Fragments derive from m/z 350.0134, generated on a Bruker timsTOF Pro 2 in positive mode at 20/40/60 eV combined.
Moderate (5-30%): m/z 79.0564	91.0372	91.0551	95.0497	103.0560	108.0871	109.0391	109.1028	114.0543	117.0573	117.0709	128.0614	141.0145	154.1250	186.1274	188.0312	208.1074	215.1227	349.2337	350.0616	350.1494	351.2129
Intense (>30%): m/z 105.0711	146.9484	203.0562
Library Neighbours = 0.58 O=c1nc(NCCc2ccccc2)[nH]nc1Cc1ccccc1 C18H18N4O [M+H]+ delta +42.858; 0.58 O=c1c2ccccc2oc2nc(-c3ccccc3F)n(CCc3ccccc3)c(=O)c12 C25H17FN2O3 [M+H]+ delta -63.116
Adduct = [M+H]+
Formula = C13H10F3NO3S2
Groups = aniline nitrogen, sulfonamide, benzene ring, thiophene, trifluoromethyl
Smiles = O=S(=O)(c1ccsc1)N1CCOc2ccc(C(F)(F)F)cc21
